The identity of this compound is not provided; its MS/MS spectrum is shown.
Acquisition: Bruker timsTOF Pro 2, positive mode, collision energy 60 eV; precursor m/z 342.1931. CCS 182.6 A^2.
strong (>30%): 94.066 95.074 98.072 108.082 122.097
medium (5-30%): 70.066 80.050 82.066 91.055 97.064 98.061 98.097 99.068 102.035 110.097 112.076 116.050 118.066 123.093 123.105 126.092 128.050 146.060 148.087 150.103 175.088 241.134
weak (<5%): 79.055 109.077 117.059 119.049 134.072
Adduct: [M+H]+
Formula: C18H23N5O2
Name: 4-(2-{3-hydroxy-3-[(4-methyl-4H-1,2,4-triazol-3-yl)methyl]piperidin-1-yl}ethoxy)benzonitrile
Smiles: Cn1cnnc1CC1(O)CCCN(CCOc2ccc(C#N)cc2)C1
